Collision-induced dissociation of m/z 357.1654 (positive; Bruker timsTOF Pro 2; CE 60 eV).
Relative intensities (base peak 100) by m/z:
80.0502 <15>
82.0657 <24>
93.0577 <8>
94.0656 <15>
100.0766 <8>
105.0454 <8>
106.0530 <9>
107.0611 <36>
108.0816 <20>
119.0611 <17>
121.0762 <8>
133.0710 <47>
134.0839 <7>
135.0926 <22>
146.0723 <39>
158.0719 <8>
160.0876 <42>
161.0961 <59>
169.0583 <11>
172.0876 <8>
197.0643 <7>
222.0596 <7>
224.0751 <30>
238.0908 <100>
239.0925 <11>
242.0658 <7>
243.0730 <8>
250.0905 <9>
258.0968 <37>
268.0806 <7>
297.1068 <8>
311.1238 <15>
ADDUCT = [M+H]+
FORMULA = C15H19F3N6O
SMILES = Cc1c(N2CCN3CCOCC3C2)nn2c(C(F)(F)F)nnc2c1C
